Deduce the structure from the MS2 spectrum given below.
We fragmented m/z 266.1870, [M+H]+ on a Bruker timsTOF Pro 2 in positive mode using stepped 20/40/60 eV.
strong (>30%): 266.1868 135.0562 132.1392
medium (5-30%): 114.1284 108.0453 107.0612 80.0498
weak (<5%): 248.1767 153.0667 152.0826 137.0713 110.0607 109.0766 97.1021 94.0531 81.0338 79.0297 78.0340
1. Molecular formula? C14H23N3O2
2. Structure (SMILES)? c1(CC)ncncc1C(=O)NCC(CC)(CC)CO
